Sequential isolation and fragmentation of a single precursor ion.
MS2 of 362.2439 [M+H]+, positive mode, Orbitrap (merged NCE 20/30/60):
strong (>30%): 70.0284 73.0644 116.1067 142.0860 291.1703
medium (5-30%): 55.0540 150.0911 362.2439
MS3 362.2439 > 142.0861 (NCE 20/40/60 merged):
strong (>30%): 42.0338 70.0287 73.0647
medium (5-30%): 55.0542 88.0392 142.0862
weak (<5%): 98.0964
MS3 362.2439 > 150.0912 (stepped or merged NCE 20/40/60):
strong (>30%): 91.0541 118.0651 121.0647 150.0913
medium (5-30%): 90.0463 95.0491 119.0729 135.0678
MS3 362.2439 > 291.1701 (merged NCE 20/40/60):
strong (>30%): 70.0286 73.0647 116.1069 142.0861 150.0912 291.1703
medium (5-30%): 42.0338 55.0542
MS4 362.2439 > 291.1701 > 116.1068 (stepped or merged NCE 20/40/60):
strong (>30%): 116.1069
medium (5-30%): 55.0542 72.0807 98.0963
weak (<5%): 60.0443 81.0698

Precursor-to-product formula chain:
C20H32N3O3+ -(C13H20N2O)-> C7H12NO2+
C20H32N3O3+ -(C11H20N2O2)-> C9H12NO+
C20H32N3O3+ -(C4H9N)-> C16H23N2O3+ -(C10H9NO2)-> C6H14NO+
1. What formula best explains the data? C20H31N3O3
2. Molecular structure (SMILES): COc1ccc(C(CNC(=O)N2CCOC(C)(C)C2)N2CCCC2)cc1
